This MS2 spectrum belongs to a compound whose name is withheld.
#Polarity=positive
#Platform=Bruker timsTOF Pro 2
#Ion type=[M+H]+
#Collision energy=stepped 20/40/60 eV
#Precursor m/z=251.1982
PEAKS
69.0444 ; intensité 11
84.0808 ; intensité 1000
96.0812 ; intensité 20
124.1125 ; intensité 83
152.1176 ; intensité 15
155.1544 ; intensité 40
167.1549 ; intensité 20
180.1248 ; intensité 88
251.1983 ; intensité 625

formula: C12H22N6
groups: tertiary amine; pyrrolidine
smiles: Cn1nnc(CN2CCC(CN3CCCC3)C2)n1
name: 2-methyl-5-({3-[(pyrrolidin-1-yl)methyl]pyrrolidin-1-yl}methyl)-2H-1,2,3,4-tetrazole
